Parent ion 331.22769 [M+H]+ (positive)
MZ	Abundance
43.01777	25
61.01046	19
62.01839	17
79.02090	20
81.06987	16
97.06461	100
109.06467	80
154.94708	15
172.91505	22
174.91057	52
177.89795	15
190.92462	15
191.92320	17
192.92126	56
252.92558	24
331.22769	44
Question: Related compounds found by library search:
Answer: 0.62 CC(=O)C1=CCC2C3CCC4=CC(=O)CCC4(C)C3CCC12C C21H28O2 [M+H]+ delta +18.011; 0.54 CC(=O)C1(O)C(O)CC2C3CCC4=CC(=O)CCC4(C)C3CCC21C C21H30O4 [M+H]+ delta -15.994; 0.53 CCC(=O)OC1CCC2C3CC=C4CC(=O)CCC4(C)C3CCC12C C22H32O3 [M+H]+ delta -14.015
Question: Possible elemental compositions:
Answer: C14H30N6OS (+0.7 ppm), C21H30O3 (+2.8 ppm), C19H32F2S (+3.4 ppm), C11H28F2N6O3 (+4.0 ppm); 7 CHNOPSFCl formulas within 5 ppm
Question: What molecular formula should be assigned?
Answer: C21H30O3
Question: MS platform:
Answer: Orbitrap ID-X
Question: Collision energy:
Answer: merged NCE 20/30/60
